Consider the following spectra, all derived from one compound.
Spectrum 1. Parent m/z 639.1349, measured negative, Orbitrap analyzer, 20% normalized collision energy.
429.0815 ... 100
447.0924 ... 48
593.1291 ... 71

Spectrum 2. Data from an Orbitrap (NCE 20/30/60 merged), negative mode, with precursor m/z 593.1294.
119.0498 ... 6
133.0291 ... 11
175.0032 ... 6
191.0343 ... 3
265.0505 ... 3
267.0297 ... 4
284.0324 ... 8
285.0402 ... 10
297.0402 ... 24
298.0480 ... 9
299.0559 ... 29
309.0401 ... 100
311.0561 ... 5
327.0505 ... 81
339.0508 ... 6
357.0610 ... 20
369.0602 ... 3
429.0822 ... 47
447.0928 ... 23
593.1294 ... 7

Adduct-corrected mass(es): 594.1367 from 639.1349 as [M+HCOO]-; 594.1367 from 593.1294 as [M-H]-.
Q: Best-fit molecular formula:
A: C30H26O13
Q: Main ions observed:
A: from the [M+HCOO]- precursor, 593.1291 C30H25O13-; 447.0924 C21H19O11-; 429.0815 C21H17O10-
Q: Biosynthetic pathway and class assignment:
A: Shikimates and Phenylpropanoids / Flavonoids
Q: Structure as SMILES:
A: c1cc(O)c(O)cc1-c1cc(=O)c2c(O)cc(O)c(C3OC(CO)C(O)C(O)C3OC(=O)C=Cc3ccc(O)cc3)c2o1
Q: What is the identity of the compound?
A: Orientin-2''-O-p-trans-coumarate
